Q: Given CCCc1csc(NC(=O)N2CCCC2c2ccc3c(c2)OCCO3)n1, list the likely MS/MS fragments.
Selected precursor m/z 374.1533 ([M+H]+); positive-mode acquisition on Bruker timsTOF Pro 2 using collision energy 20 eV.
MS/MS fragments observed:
| 206.1180 | 1000 | <C12H16NO2+>
| 374.1538 | 672 | <C19H24N3O3S+>
| 169.0433 | 277 | <C7H9N2OS+>
| 189.0915 | 235 | <C12H13O2+>
| 143.0641 | 178 | <C6H11N2S+>
| 163.0394 | 145 |
| 232.0972 | 100 | <C13H14NO3+>
